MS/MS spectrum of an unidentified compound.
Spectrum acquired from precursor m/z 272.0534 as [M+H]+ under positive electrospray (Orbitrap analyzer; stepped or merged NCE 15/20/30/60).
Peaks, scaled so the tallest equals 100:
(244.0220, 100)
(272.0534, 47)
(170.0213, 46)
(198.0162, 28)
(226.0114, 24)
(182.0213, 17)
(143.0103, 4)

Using [M+H]+, the arithmetic 272.0534 - 1.0073 gives 271.0461 Da for M.
Accurate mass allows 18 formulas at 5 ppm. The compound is C12H8F3NO3 (+1.8 ppm, 8 rings plus double bonds).
Here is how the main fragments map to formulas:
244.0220 C10H5F3NO3+, loss of ethylene (C2H4)
226.0114 C10H3F3NO2+, loss of ethanol (C2H6O)
198.0162 C9H3F3NO+, loss of C3H6O2
182.0213 C9H3F3N+, loss of C3H6O3
170.0213 C8H3F3N+, loss of C4H6O3
Cleavage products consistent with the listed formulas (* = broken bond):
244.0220 *OC(=O)c1c[nH]c2c(F)c(F)c(F)cc2c1=O
226.0114 *C(=O)c1c[nH]c2c(F)c(F)c(F)cc2c1=O
198.0162 *c1c[nH]c2c(F)c(F)c(F)cc2c1=O
Result: ethyl 6,7,8-trifluoro-4-hydroxyquinoline-3-carboxylate | C12H8F3NO3 | CCOC(=O)c1c[nH]c2c(F)c(F)c(F)cc2c1=O
